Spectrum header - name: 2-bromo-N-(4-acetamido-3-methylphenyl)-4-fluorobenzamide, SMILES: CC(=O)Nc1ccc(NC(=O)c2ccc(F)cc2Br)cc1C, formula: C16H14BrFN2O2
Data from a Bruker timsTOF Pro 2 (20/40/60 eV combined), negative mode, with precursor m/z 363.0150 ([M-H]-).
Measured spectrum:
intense: [363.0154 [C16H13BrFN2O2-], 189.0669 [C10H9N2O2-], 78.9195 [Br-]]
moderate: [147.0564 [C8H7N2O-]]
faint: [171.0574]
Collision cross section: 179.5
